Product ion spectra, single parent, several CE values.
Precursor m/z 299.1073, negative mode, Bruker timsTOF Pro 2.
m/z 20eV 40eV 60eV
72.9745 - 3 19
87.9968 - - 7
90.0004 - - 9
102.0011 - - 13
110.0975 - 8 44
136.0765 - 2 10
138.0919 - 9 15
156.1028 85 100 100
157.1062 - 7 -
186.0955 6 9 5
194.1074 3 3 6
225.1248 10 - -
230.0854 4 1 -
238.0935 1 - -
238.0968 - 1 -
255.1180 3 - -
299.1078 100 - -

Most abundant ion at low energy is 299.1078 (C13H19N2O4S-); at high energy it is 156.1028 (C8H14NO2-).
{"adduct": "[M-H]-", "formula": "C13H20N2O4S", "smiles": "O=C(O)CCC1CCCCN1C(=O)CN1CSCC1=O", "name": "3-{1-[2-(4-oxo-1,3-thiazolidin-3-yl)acetyl]piperidin-2-yl}propanoic acid"}
